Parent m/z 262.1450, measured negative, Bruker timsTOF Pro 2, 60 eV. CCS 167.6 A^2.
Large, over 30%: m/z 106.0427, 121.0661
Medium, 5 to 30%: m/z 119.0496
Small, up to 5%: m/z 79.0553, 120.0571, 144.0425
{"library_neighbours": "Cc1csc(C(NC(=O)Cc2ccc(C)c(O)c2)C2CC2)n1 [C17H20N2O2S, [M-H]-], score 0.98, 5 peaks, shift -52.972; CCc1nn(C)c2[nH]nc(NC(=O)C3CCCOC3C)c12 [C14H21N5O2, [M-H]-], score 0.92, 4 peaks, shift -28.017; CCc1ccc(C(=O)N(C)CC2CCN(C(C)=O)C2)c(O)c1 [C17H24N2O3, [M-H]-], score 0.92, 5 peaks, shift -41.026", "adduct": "[M-H]-", "neutral_mass": "263.1521", "formula": "C15H21NO3", "smiles": "Cc1ccc(CC(=O)NC2CCCCC2O)cc1O"}
